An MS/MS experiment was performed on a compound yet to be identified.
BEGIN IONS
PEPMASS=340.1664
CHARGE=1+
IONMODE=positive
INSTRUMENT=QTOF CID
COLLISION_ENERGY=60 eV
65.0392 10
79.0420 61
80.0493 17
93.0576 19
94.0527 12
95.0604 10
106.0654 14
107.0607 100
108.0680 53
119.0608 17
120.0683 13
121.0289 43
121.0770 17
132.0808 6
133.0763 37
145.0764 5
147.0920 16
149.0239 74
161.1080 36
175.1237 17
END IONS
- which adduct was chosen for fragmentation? [M+H]+
- What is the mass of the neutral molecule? 339.1583
- Elemental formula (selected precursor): C19H22N3O3+
- Propose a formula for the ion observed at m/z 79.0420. C5H5N+
- Determine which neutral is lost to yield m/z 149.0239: C11H17N3
- Suggest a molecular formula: C19H21N3O3
- Detected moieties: carboxylic acid; amide; aniline nitrogen; benzene ring; pyridine; piperidine
- Structure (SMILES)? O=C(O)c1ccc(C(=O)NCC2CCN(c3ccncc3)CC2)cc1
